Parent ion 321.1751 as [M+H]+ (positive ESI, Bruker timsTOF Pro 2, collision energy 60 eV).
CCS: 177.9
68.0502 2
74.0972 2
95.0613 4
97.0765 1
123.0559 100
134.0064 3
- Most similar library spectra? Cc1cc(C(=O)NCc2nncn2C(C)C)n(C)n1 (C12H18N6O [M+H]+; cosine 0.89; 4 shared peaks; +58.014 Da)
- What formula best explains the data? C16H24N4OS
- Precursor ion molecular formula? C16H25N4OS+
- What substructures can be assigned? amide; tertiary amine; thiophene; pyrazole
- In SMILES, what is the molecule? CCN(CC)C(CNC(=O)c1c(C)cnn1C)c1ccsc1
